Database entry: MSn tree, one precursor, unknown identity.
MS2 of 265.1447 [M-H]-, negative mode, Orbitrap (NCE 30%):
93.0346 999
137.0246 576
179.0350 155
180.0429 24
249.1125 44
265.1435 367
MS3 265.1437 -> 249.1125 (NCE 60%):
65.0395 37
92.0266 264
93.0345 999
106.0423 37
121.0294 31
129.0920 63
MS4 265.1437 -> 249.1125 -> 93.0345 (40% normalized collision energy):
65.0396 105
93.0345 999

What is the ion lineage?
C15H21O4- -(CH4)-> C14H17O4- -(C8H12O3)-> C6H5O-
Deduce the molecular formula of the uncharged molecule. C15H22O4
Structural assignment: CC(C)CCCC(C)(O)c1ccc(C(=O)O)cc1O
Compound: S-Sydonic acid
